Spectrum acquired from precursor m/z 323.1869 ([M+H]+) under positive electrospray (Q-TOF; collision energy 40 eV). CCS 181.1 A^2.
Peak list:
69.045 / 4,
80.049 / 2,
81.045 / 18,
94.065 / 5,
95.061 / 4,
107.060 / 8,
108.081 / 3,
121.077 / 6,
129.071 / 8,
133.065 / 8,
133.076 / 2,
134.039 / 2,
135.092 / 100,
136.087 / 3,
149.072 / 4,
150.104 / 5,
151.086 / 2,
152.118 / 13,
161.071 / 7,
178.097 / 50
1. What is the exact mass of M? 322.1794
2. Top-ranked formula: C19H22N4O
3. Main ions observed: 178.097 C9H12N3O+; 135.092 C8H11N2+; 81.045 C4H5N2+
4. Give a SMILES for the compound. O=C(NC1C2Cc3ccccc3C21)N1CCC(c2ccn[nH]2)CC1
